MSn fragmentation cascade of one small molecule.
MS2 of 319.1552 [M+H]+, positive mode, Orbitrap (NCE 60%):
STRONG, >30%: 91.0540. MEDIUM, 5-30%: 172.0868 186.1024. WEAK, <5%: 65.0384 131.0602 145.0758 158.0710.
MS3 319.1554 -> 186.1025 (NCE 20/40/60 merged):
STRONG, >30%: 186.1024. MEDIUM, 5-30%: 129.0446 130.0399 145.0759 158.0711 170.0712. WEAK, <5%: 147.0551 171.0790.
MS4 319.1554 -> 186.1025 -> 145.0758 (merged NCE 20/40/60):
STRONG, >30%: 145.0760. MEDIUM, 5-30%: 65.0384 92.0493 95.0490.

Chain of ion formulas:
C19H19N4O+ -(C8H7NO)-> C11H12N3+ -(C2H3N)-> C9H9N2+
{"formula": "C19H18N4O", "smiles": "c1cccc(CN2CCN(c3cnc4ccccc4n3)CC2=O)c1"}
